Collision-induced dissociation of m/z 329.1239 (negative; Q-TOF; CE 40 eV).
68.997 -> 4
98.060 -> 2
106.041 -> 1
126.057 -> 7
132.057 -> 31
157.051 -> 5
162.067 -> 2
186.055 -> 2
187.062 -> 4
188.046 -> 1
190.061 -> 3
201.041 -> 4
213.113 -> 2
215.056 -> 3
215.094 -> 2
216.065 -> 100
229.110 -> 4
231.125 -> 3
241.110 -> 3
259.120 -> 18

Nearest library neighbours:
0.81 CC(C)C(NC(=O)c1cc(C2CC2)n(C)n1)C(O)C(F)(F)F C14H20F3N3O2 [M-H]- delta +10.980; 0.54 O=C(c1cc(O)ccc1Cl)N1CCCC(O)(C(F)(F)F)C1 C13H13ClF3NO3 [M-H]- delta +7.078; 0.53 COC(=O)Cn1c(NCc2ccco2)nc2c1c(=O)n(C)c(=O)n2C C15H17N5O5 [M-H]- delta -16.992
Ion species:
[M-H]-
Candidate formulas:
C9H23FN6O2S2 (+1.2 ppm), C14H17F3N4O2 (+2.5 ppm), C12H25F2N2O2PS (-9.3 ppm); 59 CHNOPSFCl formulas within 10 ppm
From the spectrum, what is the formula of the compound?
C14H17F3N4O2
State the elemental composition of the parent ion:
C14H16F3N4O2-
DBE:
7
Inferred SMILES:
Cc1[nH]nc2ncc(C(=O)NC(C(C)C)C(O)C(F)(F)F)cc12
